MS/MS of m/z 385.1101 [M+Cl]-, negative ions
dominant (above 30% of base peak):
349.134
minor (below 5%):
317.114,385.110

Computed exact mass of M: 350.1413
Anyone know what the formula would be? C16H22N4O3S
Key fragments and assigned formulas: 349.134 C16H21N4O3S-
Which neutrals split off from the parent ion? ClH (hydrogen chloride) to 349.134
Which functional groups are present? amide, thioether, pyrrolidine, pyrimidine
Enter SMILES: Cc1nc(C(=O)N2CCC(NC(=O)C3CCCSC3)C2)cc(=O)[nH]1
Instrument: Orbitrap ID-X
CE: 15% (normalized)
